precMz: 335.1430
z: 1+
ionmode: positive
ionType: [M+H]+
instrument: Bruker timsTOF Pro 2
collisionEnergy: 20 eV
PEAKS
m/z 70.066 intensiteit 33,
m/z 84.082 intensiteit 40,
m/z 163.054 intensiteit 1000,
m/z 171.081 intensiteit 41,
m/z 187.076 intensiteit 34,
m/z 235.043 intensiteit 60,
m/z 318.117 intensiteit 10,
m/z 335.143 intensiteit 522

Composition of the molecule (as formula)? C17H22N2O3S
Best-matching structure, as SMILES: CCOc1ccc(S(=O)(=O)NCC2CCCN2)c2ccccc12
Compound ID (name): 4-ethoxy-N-[(pyrrolidin-2-yl)methyl]naphthalene-1-sulfonamide
